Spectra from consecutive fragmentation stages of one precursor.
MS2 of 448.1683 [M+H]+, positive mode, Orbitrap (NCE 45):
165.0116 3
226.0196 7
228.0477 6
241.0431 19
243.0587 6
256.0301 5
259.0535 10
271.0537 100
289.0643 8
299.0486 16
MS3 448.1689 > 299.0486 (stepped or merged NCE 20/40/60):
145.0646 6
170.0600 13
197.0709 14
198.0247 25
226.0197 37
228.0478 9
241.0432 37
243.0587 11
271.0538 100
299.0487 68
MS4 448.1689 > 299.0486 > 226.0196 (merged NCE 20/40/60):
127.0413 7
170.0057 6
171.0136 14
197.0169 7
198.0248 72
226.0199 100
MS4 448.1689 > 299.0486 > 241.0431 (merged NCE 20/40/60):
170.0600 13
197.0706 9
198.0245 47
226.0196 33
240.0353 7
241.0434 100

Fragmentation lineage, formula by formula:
C25H26N3O3S+ -(C10H15N)-> C15H11N2O3S+ -(C3H5O2)-> C12H6N2OS+
C25H26N3O3S+ -(C10H15N)-> C15H11N2O3S+ -(C2H2O2)-> C13H9N2OS+
1. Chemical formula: C25H25N3O3S
2. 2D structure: CCc1cccc(CC)c1NC(=O)Cn1cnc2scc(-c3ccc(OC)cc3)c2c1=O
